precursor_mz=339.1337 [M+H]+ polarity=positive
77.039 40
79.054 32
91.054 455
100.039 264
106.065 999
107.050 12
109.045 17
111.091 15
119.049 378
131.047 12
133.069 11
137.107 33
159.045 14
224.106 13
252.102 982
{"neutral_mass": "338.1267", "candidate_formulas": "C19H18N2O4 (-0.7 ppm), C7H21F3N8S2 (-5.5 ppm), C9H19FN8O3S (-6.1 ppm); 72 CHNOPSFCl formulas within 10 ppm", "formula": "C19H18N2O4", "fragments": "252.102 C16H14NO2+; 137.107 C8H13N2+; 119.049 C8H7O+; 106.065 C7H8N+; 100.039 C4H6NO2+; 91.054 C7H7+; 79.054 C6H7+; 77.039 C6H5+", "groups": "amide, carbamate, benzene ring", "smiles": "O=C(Nc1ccc(CN2CCOC2=O)cc1)C1Cc2ccccc2O1", "instrument": "Bruker timsTOF Pro 2", "collision_energy": "20/40/60 eV combined", "ccs": "182.2"}
